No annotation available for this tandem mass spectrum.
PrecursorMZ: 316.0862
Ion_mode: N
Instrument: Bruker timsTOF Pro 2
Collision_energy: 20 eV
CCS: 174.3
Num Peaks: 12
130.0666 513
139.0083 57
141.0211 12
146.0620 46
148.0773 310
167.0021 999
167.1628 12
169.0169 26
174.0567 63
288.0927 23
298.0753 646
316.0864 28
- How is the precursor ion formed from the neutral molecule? [M-H]-
- State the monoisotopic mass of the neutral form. 317.0931
- Fragment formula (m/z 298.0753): C16H13ClN3O-
- Write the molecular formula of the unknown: C16H16ClN3O2
- Functional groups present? alcohol; urea; benzene ring; pyridine; aryl chloride
- Substance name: 1-[(5-chloropyridin-2-yl)methyl]-3-[(1R,2S)-2-hydroxy-2,3-dihydro-1H-inden-1-yl]urea
- What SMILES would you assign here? O=C(NCc1ccc(Cl)cn1)NC1c2ccccc2CC1O
